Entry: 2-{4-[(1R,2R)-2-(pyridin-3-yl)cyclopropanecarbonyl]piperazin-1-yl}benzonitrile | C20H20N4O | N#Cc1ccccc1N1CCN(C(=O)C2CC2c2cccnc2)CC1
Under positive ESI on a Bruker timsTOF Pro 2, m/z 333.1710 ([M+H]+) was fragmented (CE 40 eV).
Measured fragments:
m/z 91.0550 : 0.18 [C7H7+], 117.0579 : 0.15 [C8H7N+], 118.0660 : 1.00 [C8H8N+], 128.0500 : 0.04 [C9H6N+], 133.0772 : 0.07 [C8H9N2+], 144.0815 : 0.05 [C10H10N+], 145.0770 : 0.10 [C9H9N2+], 146.0607 : 0.90 [C9H8NO+], 159.0932 : 0.02 [C10H11N2+], 171.0930 : 0.06 [C11H11N2+], 188.1189 : 0.17 [C11H14N3+].
Collision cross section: 176.9
